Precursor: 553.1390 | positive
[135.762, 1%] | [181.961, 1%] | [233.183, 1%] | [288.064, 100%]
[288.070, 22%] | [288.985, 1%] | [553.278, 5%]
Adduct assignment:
[2M+Na]+
State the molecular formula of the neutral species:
C13H12FNO4
MS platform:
Bruker timsTOF Pro 2
Which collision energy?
20 eV
Collision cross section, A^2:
219.9
